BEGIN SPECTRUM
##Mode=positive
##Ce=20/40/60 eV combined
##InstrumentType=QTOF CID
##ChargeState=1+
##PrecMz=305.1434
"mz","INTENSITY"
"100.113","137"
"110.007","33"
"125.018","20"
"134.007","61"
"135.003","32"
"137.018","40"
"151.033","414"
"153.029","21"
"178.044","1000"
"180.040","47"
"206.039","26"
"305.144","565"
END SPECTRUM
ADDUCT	[M+H]+
FORMULA	C15H20N4OS
SMILES	CC(Nc1ncnc2ccsc12)C(=O)N1CCCCC1C
NAME	1-(2-methylpiperidin-1-yl)-2-({thieno[3,2-d]pyrimidin-4-yl}amino)propan-1-one
